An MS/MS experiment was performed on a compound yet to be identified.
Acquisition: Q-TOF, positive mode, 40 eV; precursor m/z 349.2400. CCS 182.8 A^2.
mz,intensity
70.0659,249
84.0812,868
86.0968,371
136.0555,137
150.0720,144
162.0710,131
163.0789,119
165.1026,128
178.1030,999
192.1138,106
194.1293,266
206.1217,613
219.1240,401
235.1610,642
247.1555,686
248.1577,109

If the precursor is [M+H]+, then M = 349.2400 - 1.0073 = 348.2327 Da.
Neutral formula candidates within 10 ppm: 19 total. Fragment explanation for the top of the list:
C19H29FN4O +0.5 ppm, 100%
C12H26F2N10 +5.0 ppm, 72%
C14H32N6O2S +5.7 ppm, 73%
Formula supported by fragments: C19H29FN4O, +0.5 ppm, RDBE 7.
Working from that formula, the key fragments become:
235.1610 C14H20FN2+, loss of C5H10N2O
206.1217 C12H15FN2+, loss of C7H15N2O
178.1030 C11H13FN+, loss of C8H17N3O
86.0968 C5H12N+, loss of C14H18FN3O
84.0812 C5H10N+, loss of C14H20FN3O
Possible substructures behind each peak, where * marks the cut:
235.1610 *C(C)c1cc(F)ccc1N1CCN(CC)CC1
206.1217 *c1cc(F)ccc1N1CCN(CC)CC1
Formula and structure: C19H29FN4O; CCN1CCN(c2ccc(F)cc2C(C)NC(=O)C2CCCN2)CC1
